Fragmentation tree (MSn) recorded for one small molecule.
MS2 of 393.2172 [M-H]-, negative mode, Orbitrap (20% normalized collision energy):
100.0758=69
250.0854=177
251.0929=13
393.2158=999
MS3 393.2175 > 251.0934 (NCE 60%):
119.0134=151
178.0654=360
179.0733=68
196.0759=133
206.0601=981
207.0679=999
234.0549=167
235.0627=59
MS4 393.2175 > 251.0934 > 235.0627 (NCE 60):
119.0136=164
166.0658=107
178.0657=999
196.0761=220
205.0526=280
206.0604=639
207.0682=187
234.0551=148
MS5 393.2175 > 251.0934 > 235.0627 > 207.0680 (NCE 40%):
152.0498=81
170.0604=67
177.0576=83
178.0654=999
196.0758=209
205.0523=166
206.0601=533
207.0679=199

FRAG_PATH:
C24H29N2O3- -(C8H16NO)-> C16H13NO2- -(CH4)-> C15H9NO2- -(CO)-> C14H9NO-
FORMULA: C24H30N2O3
SMILES: CCOc1ccc(C(CNC(=O)CC(C)C)c2c[nH]c3ccccc23)cc1OC
